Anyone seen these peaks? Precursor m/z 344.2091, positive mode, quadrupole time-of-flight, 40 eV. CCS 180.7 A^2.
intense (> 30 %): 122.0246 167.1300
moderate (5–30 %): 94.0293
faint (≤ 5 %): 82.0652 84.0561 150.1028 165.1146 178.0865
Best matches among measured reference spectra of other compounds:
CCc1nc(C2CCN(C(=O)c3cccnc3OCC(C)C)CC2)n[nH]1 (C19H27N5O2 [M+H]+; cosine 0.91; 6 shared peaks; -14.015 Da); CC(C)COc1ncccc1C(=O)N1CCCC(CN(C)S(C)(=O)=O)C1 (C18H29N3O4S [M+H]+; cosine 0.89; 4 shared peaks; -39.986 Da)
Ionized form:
[M+H]+
Formula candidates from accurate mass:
C18H25N5O2 (+2.9 ppm), C15H29N5O2S (-6.9 ppm), C13H23F2N9 (-7.6 ppm); 27 CHNOPSFCl formulas within 10 ppm
Molecular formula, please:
C18H25N5O2
Determine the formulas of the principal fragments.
167.1300 C8H15N4+, 165.1146 C8H13N4+, 150.1028 C8H12N3+, 122.0246 C6H4NO2+, 94.0293 C5H4NO+
What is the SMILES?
CC(C)COc1ncccc1C(=O)N1CCC(c2nncn2C)CC1
